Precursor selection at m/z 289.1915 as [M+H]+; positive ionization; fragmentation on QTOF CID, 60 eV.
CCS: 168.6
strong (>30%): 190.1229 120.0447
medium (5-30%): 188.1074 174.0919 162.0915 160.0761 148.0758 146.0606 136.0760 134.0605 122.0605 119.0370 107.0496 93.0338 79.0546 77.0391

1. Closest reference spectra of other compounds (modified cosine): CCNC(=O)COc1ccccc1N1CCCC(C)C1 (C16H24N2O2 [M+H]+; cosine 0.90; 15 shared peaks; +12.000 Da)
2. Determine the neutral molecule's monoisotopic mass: 288.1838
3. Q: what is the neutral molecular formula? C17H24N2O2
4. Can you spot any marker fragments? 77.0391 = phenyl
5. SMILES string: N1(c2ccccc2OCC(=O)NC2CC2)CCCC(C)C1
6. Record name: N-cyclopropyl-2-[2-(3-methylpiperidin-1-yl)phenoxy]acetamide
